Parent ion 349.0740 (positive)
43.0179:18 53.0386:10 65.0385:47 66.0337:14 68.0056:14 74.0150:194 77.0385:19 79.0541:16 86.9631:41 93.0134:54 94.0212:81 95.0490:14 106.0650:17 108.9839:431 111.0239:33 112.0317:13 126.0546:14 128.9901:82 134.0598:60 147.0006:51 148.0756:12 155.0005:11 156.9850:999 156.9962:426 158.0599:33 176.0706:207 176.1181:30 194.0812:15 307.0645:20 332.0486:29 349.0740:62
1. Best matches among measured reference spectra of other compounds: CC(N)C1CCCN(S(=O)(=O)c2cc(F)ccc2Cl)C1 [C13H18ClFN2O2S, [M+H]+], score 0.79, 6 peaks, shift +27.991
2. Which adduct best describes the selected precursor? [M+H]+
3. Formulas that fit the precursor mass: C17H14ClFN2O3 (-2.8 ppm), C10H13F5N4O2S (-3.5 ppm), C8H15F3N6O2S2 (+5.0 ppm); 60 CHNOPSFCl formulas within 5 ppm
4. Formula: C17H14ClFN2O3
5. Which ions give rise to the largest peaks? 176.0706 C10H10NO2+, 156.9850 C7H3ClFO+, 134.0598 C8H8NO+, 128.9901 C6H3ClF+, 108.9839 C6H2Cl+, 94.0212 C6H3F+, 93.0134 C6H2F+, 74.0150 C6H2+
6. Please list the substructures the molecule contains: amide; benzene ring; furan; aryl fluoride; aryl chloride
7. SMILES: Cc1noc(C)c1-c1ccc(CNC(=O)c2c(F)cccc2Cl)o1
8. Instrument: Orbitrap ID-X, MSn scans merged into one pseudo-MS2
9. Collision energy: NCE 20/30/40/60 merged
